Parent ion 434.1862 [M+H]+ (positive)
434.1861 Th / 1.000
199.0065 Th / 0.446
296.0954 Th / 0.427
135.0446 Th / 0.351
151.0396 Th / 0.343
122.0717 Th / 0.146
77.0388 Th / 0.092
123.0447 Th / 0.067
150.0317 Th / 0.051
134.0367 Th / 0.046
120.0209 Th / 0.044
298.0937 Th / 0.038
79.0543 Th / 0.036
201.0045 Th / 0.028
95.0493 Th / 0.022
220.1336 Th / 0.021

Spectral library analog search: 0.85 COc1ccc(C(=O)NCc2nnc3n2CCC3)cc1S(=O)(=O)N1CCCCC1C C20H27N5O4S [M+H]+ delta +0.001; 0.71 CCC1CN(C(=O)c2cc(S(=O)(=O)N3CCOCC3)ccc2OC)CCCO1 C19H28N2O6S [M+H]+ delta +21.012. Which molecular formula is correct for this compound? C20H27N5O4S. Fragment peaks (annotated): 296.0954 C14H18NO4S+, 199.0065 C8H7O4S+, 135.0446 C8H7O2+, 122.0717 C6H8N3+, 79.0543 C6H7+, 77.0388 C6H5+. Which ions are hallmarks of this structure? 135.0446 = methylenedioxybenzyl or methoxybenzoyl, 77.0388 = phenyl. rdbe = 10. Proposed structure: n12c(nnc1CNC(=O)c1cc(S(=O)(=O)N3CCCCCC3)ccc1OC)CCC2. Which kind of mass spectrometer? Bruker timsTOF Pro 2. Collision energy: 20/40/60 eV combined. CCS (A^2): 216.0.
